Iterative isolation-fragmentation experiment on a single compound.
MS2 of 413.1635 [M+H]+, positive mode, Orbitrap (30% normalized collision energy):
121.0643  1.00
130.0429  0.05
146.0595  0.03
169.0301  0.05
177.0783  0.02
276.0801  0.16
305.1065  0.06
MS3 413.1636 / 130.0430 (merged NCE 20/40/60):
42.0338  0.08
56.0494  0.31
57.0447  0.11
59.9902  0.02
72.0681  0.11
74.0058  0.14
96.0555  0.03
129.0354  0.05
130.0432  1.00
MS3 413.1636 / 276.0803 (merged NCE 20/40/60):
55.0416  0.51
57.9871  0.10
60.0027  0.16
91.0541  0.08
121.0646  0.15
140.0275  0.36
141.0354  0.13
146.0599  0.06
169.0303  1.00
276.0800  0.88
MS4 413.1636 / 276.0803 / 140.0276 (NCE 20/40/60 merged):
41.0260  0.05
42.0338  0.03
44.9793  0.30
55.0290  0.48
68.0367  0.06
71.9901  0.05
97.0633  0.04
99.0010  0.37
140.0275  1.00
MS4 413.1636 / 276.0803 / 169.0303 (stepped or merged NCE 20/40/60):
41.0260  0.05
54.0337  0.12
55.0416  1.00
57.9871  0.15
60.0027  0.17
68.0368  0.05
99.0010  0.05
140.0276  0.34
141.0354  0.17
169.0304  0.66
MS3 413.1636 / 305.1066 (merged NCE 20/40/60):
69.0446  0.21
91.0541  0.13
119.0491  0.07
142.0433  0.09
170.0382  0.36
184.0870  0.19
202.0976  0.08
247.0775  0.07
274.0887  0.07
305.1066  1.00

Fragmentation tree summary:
C21H25N4O3S+, minus C17H17NO3 gives C4H8N3S+
C21H25N4O3S+, minus C8H11NO gives C13H14N3O2S+, minus C8H8O2 gives C5H6N3S+
C21H25N4O3S+, minus C8H11NO gives C13H14N3O2S+, minus C7H7O gives C6H7N3OS+
C21H25N4O3S+, minus C7H8O gives C14H17N4O2S+
Question: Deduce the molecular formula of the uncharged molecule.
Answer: C21H24N4O3S
Question: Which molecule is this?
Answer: N-(4-methoxybenzyl)-2-({4-methyl-5-[(2-methylphenoxy)methyl]-4H-1,2,4-triazol-3-yl}sulfanyl)acetamide
Question: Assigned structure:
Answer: COc1ccc(CNC(=O)CSc2nnc(COc3ccccc3C)n2C)cc1
